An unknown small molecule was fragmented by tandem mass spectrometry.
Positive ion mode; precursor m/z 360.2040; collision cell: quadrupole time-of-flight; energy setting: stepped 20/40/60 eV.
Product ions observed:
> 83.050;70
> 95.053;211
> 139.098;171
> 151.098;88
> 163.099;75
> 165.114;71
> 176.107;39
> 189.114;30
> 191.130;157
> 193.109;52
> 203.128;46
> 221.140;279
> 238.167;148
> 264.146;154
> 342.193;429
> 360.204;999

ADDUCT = [M+H]+
FORMULA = C18H25N5O3
SMILES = Cc1ccoc1CC(=O)NC1CCOCC1Nc1cc(N(C)C)ncn1
NAME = N-[(3S,4S)-3-{[6-(dimethylamino)pyrimidin-4-yl]amino}oxan-4-yl]-2-(3-methylfuran-2-yl)acetamide
